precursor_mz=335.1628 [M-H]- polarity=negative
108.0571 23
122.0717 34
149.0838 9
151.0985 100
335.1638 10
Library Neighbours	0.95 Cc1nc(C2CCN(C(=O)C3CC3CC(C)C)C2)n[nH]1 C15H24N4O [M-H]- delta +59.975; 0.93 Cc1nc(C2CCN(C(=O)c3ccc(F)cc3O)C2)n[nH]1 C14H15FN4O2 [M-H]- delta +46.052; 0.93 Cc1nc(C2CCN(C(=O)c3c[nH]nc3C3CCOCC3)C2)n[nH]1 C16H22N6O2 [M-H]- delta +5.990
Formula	C18H20N6O
Fragments	151.0985 C7H11N4-, 122.0717 C6H8N3-, 108.0571 C5H6N3-
Smiles	Cc1nc(C2CCN(C(=O)c3cnn(Cc4ccccc4)c3)C2)n[nH]1
Instrument	Bruker timsTOF Pro 2
Collision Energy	40 eV
Ccs	182.3
